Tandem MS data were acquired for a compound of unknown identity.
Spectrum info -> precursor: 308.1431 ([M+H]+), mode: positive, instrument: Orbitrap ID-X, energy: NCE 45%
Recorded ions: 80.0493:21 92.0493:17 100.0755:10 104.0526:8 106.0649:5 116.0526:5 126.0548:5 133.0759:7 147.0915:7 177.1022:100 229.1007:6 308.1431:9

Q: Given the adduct [M+H]+, what is the neutral mass? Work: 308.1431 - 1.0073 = 307.1358 Da.
5 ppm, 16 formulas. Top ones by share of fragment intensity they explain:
C15H21N3O2S +1.2 ppm, 100%
C10H16F3N7O -3.3 ppm, 91%
C10H22ClN7S +4.0 ppm, 82%
Checked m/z 104.0526 again - fits C4H10NS+ under C15H21N3O2S, nothing fits under C10H16F3N7O.
Fragments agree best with C15H21N3O2S, which has 7 rings plus double bonds and a +1.2 ppm error.
Which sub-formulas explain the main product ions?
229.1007 C10H17N2O2S+, loss of C5H5N
177.1022 C10H13N2O+, loss of C5H9NOS
147.0915 C9H11N2+, loss of C6H11NO2S
133.0759 C8H9N2+, loss of C7H13NO2S
106.0649 C7H8N+, loss of C8H14N2O2S
104.0526 C4H10NS+, loss of C11H12N2O2
100.0755 C5H10NO+, loss of C10H12N2OS; methylene-morpholinium
92.0493 C6H6N+, loss of C9H16N2O2S
80.0493 C5H6N+, loss of C10H16N2O2S
Parts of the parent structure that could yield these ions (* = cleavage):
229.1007 *CN1CCOC(C(=O)N2CCSCC2)C1
177.1022 *C1CN(Cc2ccncc2)CCO1
147.0915 *CCN(C*)Cc1ccncc1
104.0526 *N1CCSCC1
Pretty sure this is O=C(C1CN(Cc2ccncc2)CCO1)N1CCSCC1 - formula checks out as C15H21N3O2S.
